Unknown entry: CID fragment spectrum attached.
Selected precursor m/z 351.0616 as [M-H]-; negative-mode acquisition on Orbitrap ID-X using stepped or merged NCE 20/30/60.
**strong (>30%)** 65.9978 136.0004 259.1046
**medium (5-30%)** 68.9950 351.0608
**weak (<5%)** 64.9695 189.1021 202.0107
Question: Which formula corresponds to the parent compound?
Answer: C13H15F3N2O4S
Question: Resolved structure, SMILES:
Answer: C(CC(C)C)NS(=O)(=O)c1ccc(-c2cc(C(F)(F)F)on2)o1
Question: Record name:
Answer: N-(3-METHYLBUTYL)-5-[5-(TRIFLUOROMETHYL)-1,2-OXAZOL-3-YL]FURAN-2-SULFONAMIDE
